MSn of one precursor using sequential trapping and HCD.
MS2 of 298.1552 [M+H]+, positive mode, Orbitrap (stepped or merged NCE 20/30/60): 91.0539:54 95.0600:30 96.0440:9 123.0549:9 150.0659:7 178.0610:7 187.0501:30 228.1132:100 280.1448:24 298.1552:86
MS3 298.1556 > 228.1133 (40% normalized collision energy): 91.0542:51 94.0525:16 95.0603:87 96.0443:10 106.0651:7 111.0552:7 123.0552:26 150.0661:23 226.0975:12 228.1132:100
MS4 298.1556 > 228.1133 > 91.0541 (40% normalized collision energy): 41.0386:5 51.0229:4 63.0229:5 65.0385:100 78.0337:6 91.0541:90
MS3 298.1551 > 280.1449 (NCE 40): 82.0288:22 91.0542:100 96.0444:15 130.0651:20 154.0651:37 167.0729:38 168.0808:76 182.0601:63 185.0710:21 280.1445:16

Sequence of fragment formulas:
C17H20N3O2+ -(C4H6O)-> C13H14N3O+ -(C6H7N3O)-> C7H7+
C17H20N3O2+ -(H2O)-> C17H18N3O+
FORMULA	C17H19N3O2
SMILES	CC(C)C(=O)Nc1cc(C(=O)NCc2ccccc2)ccn1
